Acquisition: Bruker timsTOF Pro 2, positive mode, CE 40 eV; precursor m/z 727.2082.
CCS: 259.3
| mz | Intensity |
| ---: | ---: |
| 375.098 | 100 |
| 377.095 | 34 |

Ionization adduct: [2M+Na]+
Which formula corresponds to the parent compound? C19H17ClN4O
Q: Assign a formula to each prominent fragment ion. 375.098 C19H17ClN4NaO+
Hydrogen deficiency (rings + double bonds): 13
